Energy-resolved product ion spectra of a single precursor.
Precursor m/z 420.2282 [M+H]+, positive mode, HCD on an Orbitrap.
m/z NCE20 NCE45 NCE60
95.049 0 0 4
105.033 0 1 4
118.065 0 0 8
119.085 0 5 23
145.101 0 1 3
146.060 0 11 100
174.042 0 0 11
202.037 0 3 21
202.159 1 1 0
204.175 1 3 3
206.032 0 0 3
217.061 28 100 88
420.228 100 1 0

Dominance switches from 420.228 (C25H30N3O3+) to 146.060 (C9H8NO+) across the collision energy range.
What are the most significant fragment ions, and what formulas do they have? 217.061 C11H9N2O3+, 202.037 C10H6N2O3+, 174.042 C9H6N2O2+, 146.060 C9H8NO+, 119.085 C9H11+
Formula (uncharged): C25H29N3O3
Structure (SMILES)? Cc1ccc(CC2CCN(C(=O)c3ccc(C4(C)NC(=O)NC4=O)cc3)CC2)cc1C
